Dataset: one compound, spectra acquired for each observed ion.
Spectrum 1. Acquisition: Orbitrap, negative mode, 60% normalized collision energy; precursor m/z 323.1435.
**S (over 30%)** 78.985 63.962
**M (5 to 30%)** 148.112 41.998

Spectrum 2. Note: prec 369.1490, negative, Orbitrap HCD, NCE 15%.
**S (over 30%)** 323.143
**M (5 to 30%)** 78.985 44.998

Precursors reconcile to 324.1508 from 323.1435 as [M-H]-; 324.1508 from 369.1490 as [M+HCOO]-.
Elemental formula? C16H24N2O3S. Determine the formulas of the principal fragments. from the [M-H]- precursor, 78.985 CH3O2S-, 63.962 O2S-, 41.998 CNO-. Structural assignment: CC(C)(C)c1ccc(NC(=O)N2CCC(S(C)(=O)=O)C2)cc1.
